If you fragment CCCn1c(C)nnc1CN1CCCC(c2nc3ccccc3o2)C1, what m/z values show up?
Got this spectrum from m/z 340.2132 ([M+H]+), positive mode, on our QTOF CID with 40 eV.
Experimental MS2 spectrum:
abundant (> 30 %): m/z 146.061 [C9H8NO+], 215.119 [C13H15N2O+]
less abundant (5–30 %): m/z 96.081 [C6H10N+], 126.103 [C6H12N3+], 172.076 [C11H10NO+], 186.092 [C12H12NO+]
